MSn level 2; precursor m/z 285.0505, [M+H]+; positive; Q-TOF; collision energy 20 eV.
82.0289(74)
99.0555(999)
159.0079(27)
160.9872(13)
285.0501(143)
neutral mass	284.0431
formula	C12H10F2N2O2S
smiles	Cc1cc(NC(=O)CSc2ccc(F)c(F)c2)on1
